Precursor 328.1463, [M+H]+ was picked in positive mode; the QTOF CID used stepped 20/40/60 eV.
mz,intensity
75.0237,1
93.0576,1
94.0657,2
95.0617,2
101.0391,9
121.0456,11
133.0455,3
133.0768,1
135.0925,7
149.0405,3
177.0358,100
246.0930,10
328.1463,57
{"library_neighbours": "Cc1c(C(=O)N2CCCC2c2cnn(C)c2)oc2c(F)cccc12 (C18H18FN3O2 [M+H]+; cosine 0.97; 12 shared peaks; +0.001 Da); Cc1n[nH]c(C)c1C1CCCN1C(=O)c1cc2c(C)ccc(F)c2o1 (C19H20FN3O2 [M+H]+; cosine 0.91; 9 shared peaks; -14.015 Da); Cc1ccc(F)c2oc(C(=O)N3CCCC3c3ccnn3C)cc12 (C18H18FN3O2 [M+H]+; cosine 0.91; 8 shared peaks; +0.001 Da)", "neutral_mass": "327.1383", "formula": "C18H18FN3O2", "fragments": "246.0930 C14H13FNO2+; 177.0358 C10H6FO2+; 149.0405 C9H6FO+; 121.0456 C8H6F+; 101.0391 C8H5+", "groups": "amide; benzene ring; pyrrolidine; furan; pyrazole; aryl fluoride", "smiles": "c1cc(F)cc2c(C)c(C(=O)N3CCCC3c3cnn(C)c3)oc12"}
